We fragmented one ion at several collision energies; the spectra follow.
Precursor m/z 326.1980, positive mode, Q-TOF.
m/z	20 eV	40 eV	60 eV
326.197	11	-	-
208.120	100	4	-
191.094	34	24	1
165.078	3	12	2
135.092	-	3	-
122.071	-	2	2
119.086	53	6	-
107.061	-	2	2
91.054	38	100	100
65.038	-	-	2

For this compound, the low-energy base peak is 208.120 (C9H14N5O+) and the high-energy base peak is 91.054 (C7H7+).
ADDUCT	[M+H]+
FRAGMENTS	208.120 C9H14N5O+, 191.094 C9H11N4O+, 165.078 C7H9N4O+, 119.086 C9H11+, 91.054 C7H7+
FORMULA	C18H23N5O
SMILES	CCC(c1ccccc1)N1CCN(c2ccc(C(N)=O)nn2)CC1
